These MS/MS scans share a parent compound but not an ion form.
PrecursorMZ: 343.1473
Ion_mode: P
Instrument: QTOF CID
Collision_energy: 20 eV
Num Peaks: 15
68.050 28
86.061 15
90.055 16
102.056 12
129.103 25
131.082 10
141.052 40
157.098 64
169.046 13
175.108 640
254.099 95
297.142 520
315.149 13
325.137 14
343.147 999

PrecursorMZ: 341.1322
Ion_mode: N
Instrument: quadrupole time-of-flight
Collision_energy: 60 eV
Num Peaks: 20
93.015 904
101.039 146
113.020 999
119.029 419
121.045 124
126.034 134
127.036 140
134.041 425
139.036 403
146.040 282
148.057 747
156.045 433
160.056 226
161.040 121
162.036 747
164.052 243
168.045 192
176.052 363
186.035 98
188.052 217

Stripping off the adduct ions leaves 342.1400 from 343.1473 as [M+H]+, 342.1395 from 341.1322 as [M-H]-.
Elemental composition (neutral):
C16H20F2N2O4
Major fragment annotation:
from the [M-H]- precursor, 162.036 C9H5FNO-, 156.045 C10H6NO-, 148.057 C9H7FN-, 113.020 C6H3F2-, 93.015 C6H2F-
Annotated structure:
CN(CC(=O)O)C1CN(C(=O)CCc2cc(F)ccc2F)CC1O
